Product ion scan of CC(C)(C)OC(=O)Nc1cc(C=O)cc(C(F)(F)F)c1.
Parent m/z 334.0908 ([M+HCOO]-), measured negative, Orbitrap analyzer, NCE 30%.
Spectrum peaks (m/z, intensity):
- 288.0842 | 10,
- 214.0111 | 61,
- 192.0294 | 40,
- 188.0319 | 9,
- 186.0165 | 4,
- 166.0501 | 5,
- 148.0397 | 48,
- 141.0523 | 2,
- 134.0239 | 2,
- 120.0448 | 100,
- 118.0292 | 30,
- 108.0209 | 4,
- 93.0339 | 6,
- 41.9980 | 7
